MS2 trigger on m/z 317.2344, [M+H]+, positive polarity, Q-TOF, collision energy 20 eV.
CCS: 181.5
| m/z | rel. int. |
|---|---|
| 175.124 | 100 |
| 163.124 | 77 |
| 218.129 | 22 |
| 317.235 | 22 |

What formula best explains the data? C18H28N4O
Write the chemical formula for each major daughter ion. 218.129 C12H16N3O+, 175.124 C11H15N2+, 163.124 C10H15N2+
Translate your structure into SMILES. C=CCC(CC)NC(=O)NCc1ccc(C)nc1N1CCCC1
